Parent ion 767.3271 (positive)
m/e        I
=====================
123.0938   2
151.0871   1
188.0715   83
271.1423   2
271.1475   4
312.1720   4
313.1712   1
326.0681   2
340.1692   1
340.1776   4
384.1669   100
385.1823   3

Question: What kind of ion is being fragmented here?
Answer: [2M+H]+
Question: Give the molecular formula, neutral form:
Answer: C19H21N5O4
Question: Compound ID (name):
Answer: 1-{1-[4-(2-oxopyrrolidin-1-yl)benzoyl]piperidin-3-yl}-1H-1,2,3-triazole-4-carboxylic acid
Question: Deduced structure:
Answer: O=C(O)c1cn(C2CCCN(C(=O)c3ccc(N4CCCC4=O)cc3)C2)nn1
Question: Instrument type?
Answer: Bruker timsTOF Pro 2
Question: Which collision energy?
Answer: 20/40/60 eV combined
Question: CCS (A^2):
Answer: 256.4
